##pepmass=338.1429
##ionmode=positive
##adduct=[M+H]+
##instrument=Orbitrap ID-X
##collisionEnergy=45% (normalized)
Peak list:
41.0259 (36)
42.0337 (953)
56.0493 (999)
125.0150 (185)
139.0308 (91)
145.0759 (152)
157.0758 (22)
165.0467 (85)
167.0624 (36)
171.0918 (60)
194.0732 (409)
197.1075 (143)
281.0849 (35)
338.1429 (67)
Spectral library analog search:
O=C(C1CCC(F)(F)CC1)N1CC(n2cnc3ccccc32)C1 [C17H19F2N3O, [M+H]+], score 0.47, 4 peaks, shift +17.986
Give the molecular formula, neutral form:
C20H20ClN3
Determine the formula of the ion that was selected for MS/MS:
C20H21ClN3+
Diagnostic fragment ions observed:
125.0150 = chlorobenzyl
RDBE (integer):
12
What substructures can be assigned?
secondary amine; benzene ring; piperidine; pyrazole; aryl chloride
Annotated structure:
Clc1ccc(C2(c3ccc(-c4cn[nH]c4)cc3)CCNCC2)cc1
